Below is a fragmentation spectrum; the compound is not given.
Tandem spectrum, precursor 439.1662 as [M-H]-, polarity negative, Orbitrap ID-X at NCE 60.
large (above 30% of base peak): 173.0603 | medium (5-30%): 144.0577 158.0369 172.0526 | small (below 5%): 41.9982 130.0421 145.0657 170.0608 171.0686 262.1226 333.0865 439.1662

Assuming [M-H]-, subtracting the adduct gives 439.1662 + 1.0073 = 440.1735 Da for the neutral.
At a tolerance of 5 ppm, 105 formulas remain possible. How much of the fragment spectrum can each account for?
C27H24N2O4 -0.3 ppm, 100%
C17H22F2N8O4 +0.6 ppm, 100%
C19H28N4O6S +1.2 ppm, 100%
C22H25ClN6O2 +1.6 ppm, 100%
Coverage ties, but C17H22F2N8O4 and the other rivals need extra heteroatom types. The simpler C27H24N2O4 is right (-0.3 ppm; RDBE 17).
My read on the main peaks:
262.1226 C18H16NO-, loss of C9H7NO3
173.0603 C11H9O2-, loss of C16H14N2O2
172.0526 C11H8O2-, loss of C16H15N2O2
158.0369 C10H6O2-, loss of C17H17N2O2
144.0577 C10H8O-, loss of C17H15N2O3
With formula C27H24N2O4, the structure that explains the spectrum is Cc1cc(O)cc(C)c1C=C1C(=O)N(Cc2ccccc2)C(=O)N(Cc2ccccc2)C1=O.
